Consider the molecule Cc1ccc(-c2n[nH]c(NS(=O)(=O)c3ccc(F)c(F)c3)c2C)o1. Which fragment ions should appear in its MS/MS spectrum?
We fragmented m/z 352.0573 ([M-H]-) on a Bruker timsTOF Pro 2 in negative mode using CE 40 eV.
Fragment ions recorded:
strong (>30%): 176.9828 [C6H3F2O2S-] 113.0209 [C6H3F2-]
medium (5-30%): 93.0155
Ion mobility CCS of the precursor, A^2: 178.5
